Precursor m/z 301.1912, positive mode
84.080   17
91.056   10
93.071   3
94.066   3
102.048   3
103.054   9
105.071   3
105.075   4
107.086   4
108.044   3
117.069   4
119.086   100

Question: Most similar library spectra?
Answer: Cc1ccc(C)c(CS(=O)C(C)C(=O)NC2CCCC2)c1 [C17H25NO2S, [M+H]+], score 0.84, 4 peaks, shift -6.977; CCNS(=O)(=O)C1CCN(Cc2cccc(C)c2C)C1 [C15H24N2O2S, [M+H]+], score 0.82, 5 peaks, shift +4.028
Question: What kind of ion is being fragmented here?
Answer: [M+H-NH3]+
Question: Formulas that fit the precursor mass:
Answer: C18H27N3O2 (+0.5 ppm), C8H25F2N9O2 (+1.7 ppm), C13H28ClN7 (+3.2 ppm), C13H27F4N3O (+4.6 ppm), C11H24FN9O (+5.3 ppm); 11 CHNOPSFCl formulas within 10 ppm
Question: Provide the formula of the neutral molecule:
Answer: C18H27N3O2
Question: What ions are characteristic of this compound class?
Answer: 91.056 = benzyl/tropylium, 84.080 = tetrahydropyridinium (piperidine type)
Question: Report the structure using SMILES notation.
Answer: Cc1ccc(CC(C)NC(=O)C2CCCN(C(N)=O)C2)c(C)c1
Question: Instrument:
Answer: Bruker timsTOF Pro 2
Question: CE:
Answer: 60 eV
Question: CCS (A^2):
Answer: 167.1
